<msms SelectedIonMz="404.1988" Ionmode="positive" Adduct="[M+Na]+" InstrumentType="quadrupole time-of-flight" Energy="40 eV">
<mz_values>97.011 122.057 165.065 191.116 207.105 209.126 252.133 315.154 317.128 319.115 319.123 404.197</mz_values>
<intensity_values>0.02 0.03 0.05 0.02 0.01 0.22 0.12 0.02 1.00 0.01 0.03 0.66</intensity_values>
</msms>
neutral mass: 381.2086
formula: C19H31N3O3S
groups: amide; alcohol; urea; piperidine; thiophene
smiles: CC(C)CC(NC(=O)N1CCCC(O)(CC(=O)N(C)C)C1)c1cccs1
name: 3-[(dimethylcarbamoyl)methyl]-3-hydroxy-N-[3-methyl-1-(thiophen-2-yl)butyl]piperidine-1-carboxamide
